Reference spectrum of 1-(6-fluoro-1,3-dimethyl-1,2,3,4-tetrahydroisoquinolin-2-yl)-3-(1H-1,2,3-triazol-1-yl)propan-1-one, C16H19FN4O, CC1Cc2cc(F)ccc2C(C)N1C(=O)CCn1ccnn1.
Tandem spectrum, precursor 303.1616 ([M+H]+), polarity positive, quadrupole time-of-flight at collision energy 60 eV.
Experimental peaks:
83.030 5
101.039 5 C8H5+
103.055 16
109.045 100 C7H6F+
115.055 44 C9H7+
121.045 7 C8H6F+
123.061 47 C8H8F+
128.063 14
133.046 37 C9H6F+
134.053 19 C9H7F+
135.061 81 C9H8F+
146.053 19 C10H7F+
147.061 23 C10H8F+
148.069 30 C10H9F+
161.077 7 C11H10F+
163.092 14 C11H12F+
CCS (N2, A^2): 176.2
